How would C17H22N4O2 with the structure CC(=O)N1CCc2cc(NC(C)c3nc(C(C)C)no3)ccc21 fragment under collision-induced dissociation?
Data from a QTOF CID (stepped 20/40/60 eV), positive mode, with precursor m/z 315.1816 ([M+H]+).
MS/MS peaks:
**TALL (above 30% of base peak)** 203.119 [C12H15N2O+]
**MEDIUM (5-30%)** 118.066 [C8H8N+], 119.073 [C8H9N+], 133.077 [C8H9N2+], 134.084 [C8H10N2+], 144.081 [C10H10N+], 159.092 [C10H11N2+], 160.091, 161.108 [C10H13N2+], 176.095 [C10H12N2O+], 201.103 [C12H13N2O+], 315.182 [C17H23N4O2+]
**SHORT (below 5%)** 91.054 [C7H7+], 117.060, 132.077, 133.089 [C9H11N+]
Ion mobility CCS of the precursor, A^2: 185.6
